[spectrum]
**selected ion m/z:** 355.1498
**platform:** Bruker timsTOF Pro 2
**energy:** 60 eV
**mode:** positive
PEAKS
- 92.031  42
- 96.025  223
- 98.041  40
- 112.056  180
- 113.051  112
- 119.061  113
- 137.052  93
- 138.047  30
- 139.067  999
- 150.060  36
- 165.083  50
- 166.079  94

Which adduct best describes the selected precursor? [M+H]+. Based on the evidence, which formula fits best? C15H17F3N6O. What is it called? N-[1-(2,2-difluoroethyl)-1H-pyrazol-4-yl]-4-(3-fluoropyridin-2-yl)piperazine-1-carboxamide. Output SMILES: c1nn(CC(F)F)cc1NC(=O)N1CCN(c2ncccc2F)CC1.
